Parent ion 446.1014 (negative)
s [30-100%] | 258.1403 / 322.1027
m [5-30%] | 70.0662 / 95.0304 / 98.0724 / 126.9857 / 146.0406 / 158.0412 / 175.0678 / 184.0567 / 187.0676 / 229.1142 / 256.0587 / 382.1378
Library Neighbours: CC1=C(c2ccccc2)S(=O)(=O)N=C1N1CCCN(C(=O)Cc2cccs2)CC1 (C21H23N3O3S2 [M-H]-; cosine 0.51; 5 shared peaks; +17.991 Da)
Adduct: [M-H]-
Formula: C21H22FN3O3S2
Fragments: 382.1378 C21H21FN3OS-; 322.1027 C15H17FN3O2S-; 258.1403 C15H17FN3-; 256.0587 C10H14N3OS2-; 229.1142 C14H14FN2-; 187.0676 C11H8FN2-; 184.0567 C12H7FN-; 70.0662 C4H8N-
Groups: amide; sulfonamide; benzene ring; thiophene; aryl fluoride
Smiles: CC1=C(c2ccc(F)cc2)S(=O)(=O)N=C1N1CCCN(C(=O)Cc2ccsc2)CC1
Name: 1-{4-[5-(4-FLUOROPHENYL)-4-METHYL-1,1-DIOXIDO-3-ISOTHIAZOLYL]-1,4-DIAZEPAN-1-YL}-2-(3-THIENYL)ETHANONE
Instrument: Orbitrap ID-X, MSn scans merged into one pseudo-MS2
Collision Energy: stepped or merged NCE 20/30/40/60
